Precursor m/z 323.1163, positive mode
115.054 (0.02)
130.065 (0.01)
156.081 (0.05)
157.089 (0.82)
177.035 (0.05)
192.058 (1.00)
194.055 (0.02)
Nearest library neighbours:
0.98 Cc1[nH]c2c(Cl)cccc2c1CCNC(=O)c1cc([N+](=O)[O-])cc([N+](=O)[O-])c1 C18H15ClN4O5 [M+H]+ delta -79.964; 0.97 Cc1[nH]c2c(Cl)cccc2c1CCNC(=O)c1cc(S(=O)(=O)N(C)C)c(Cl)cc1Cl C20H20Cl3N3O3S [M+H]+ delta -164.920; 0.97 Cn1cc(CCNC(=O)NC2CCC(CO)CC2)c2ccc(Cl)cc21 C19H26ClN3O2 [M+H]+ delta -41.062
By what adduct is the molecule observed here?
[M+H]+
MolecularFormula:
C16H19ClN2O3
Which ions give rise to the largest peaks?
192.058 C11H11ClN+; 157.089 C11H11N+; 156.081 C11H10N+
Loss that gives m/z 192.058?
C5H9NO3
functional_groups:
amide; alcohol; benzene ring; indole; aryl chloride
Structure, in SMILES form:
Cn1cc(CCNC(=O)C2(O)CCOC2)c2ccc(Cl)cc21
MS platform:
Bruker timsTOF Pro 2
Collision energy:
40 eV
CCS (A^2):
168.8
